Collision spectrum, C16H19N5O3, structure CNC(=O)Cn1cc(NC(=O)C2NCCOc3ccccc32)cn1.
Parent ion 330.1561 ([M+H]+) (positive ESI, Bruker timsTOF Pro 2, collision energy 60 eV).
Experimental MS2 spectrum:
148.076 | 1000 = C9H10NO+; 131.049 | 249 = C9H7O+; 91.054 | 165 = C7H7+; 103.054 | 147 = C8H7+; 120.044 | 120 = C7H6NO+; 77.039 | 117 = C6H5+; 121.065 | 111 = C8H9O+; 146.060 | 70 = C9H8NO+; 133.052 | 69 = C6H5N4+; 120.081 | 67 = C8H10N+; 107.050 | 51 = C7H7O+; 118.065 | 45 = C8H8N+
CCS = 185.6
